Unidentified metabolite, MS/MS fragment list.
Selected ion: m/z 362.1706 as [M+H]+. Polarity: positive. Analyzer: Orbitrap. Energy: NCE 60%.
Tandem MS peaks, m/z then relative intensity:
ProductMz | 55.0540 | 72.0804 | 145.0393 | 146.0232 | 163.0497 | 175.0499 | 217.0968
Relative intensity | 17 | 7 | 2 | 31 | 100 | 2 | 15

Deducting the [M+H]+ adduct from the precursor gives 362.1706 - 1.0073 = 361.1633 Da.
Mass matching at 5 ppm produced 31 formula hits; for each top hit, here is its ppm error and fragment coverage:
C14H27F3NO4P +1.0 ppm, 80%
C18H23N3O5 -1.2 ppm, 100%
C11H20FN9O4 +3.0 ppm, 80%
C11H23N9O3S -3.1 ppm, 80%
C9H22F3N9OS +3.6 ppm, 99%
Looks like C18H23N3O5 is the answer: fragments fit, -1.2 ppm, RDBE 9.
Key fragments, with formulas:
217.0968 C12H13N2O2+, loss of C6H11NO3
163.0497 C8H7N2O2+, loss of C10H17NO3
146.0232 C8H4NO2+, loss of C10H20N2O3
72.0804 C4H10N+, loss of C14H14N2O5; valine immonium
55.0540 C4H7+, loss of C14H17N3O5
Annotated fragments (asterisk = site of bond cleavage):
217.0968 *C(C(C)C)n1c(=O)[nH]c2ccccc2c1=O
163.0497 *n1c(=O)[nH]c2ccccc2c1=O
72.0804 *NC(*)C(C)C
So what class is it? Organic acids and derivatives / Carboxylic acids and derivatives
The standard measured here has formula C18H23N3O5 and structure O=C(O)C(NC(=O)C(C(C)C)n1c(=O)[nH]c2ccccc2c1=O)C(C)C.
